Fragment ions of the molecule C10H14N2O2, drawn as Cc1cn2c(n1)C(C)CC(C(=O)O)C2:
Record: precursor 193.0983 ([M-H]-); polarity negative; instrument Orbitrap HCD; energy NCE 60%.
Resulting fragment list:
**Intense (30-100%)** 44.9977	107.0610	149.1081
